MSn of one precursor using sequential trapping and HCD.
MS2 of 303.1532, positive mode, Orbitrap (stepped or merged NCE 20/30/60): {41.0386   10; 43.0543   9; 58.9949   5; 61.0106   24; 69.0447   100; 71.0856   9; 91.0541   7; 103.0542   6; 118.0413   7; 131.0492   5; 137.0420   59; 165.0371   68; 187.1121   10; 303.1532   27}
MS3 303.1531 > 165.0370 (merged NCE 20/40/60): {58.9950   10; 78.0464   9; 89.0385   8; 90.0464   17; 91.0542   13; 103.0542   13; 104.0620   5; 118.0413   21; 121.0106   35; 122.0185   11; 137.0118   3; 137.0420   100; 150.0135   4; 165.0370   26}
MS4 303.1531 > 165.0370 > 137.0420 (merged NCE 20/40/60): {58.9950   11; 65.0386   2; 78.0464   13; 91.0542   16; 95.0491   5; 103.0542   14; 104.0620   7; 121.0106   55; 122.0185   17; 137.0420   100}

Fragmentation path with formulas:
C17H23N2OS+ -(C8H14N2)-> C9H9OS+ -(CO)-> C8H9S+
- Which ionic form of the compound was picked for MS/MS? [M+H]+
- Formula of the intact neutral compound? C17H22N2OS
- Give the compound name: Neticonazole
- Structure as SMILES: CCCCCOc1ccccc1C(=CSC)n1ccnc1
